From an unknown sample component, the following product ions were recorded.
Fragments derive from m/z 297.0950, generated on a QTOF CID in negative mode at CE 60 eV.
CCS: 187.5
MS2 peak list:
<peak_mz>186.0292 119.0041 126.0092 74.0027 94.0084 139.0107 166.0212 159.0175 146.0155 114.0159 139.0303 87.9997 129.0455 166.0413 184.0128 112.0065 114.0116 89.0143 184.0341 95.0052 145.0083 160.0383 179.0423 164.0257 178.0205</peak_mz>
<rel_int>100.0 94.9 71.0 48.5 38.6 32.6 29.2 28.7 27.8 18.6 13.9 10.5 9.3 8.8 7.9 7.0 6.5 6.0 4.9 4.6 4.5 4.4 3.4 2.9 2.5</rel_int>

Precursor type [M-H]-; M(neutral) = 297.0950 + 1.0073 = 298.1023 Da.
Even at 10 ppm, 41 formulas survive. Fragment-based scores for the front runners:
C13H13F3N4O -6.3 ppm, 99%
C8H13F3N6O3 +7.2 ppm, 85%
C15H17ClF2N2 -8.6 ppm, 75%
C13H16ClFN4O +8.8 ppm, 83%
C12H16FN4O2P +9.3 ppm, 96%
Since C13H13F3N4O explains more fragment intensity than any rival, it was chosen (-6.3 ppm, RDBE 8).
Given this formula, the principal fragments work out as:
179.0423 C9H5F2N2-, loss of C4H7FN2O
166.0212 C7H2F2N3-, loss of C6H10FNO
159.0175 C6H2F3N2-, loss of C7H10N2O
146.0155 C7HFN3-, loss of C6H11F2NO
139.0303 C9H3N2-, loss of C4H9F3N2O
139.0107 C6HF2N2-, loss of C7H11FN2O
129.0455 C8H5N2-, loss of C5H7F3N2O
Structural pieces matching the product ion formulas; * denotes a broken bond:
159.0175 *Nc1ccc(C(F)(F)F)c(*)n1
The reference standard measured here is 6-[(2-methyl-6-oxopiperidin-3-yl)amino]-3-(trifluoromethyl)pyridine-2-carbonitrile, C13H13F3N4O, CC1NC(=O)CCC1Nc1ccc(C(F)(F)F)c(C#N)n1.
